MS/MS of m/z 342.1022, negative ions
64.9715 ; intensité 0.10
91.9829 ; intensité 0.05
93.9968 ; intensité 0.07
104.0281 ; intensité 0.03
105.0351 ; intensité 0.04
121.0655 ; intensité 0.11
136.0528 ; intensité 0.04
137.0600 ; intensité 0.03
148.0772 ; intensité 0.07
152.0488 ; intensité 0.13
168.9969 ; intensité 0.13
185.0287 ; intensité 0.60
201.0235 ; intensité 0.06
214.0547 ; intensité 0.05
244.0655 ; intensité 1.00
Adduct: [M-H]-
Candidate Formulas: C15H21NO6S (+1.5 ppm), C12H18F4N3O2P (+6.4 ppm), C10H15FN9O2P (+7.1 ppm), C14H22N3O3PS (-7.2 ppm); 70 CHNOPSFCl formulas within 10 ppm
Formula: C15H21NO6S
Fragments: 244.0655 C10H14NO4S-; 185.0287 C8H9O3S-; 168.9969 C7H5O3S-
Smiles: COCc1ccc(OC)c(S(=O)(=O)N(C)C2CC(C(=O)O)C2)c1
Name: (1s,3s)-3-[N-methyl-2-methoxy-5-(methoxymethyl)benzenesulfonamido]cyclobutane-1-carboxylic acid
Instrument: Bruker timsTOF Pro 2
Collision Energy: 40 eV
Ccs: 177.9
